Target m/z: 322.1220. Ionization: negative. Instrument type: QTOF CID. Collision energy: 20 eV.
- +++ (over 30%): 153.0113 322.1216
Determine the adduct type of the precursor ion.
[M-H]-
Which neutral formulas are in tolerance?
C17H22ClNO3 (+1.4 ppm), C15H24ClF2NS (+2.1 ppm), C11H23ClN5O2P (+4.6 ppm), C15H19ClFN5 (-6.3 ppm); 43 CHNOPSFCl formulas within 10 ppm
What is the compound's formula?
C17H22ClNO3
Peak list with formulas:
153.0113 C8H6ClO-
Q: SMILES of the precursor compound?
CC1CC(CCNC(=O)C2COc3ccc(Cl)cc32)CCO1
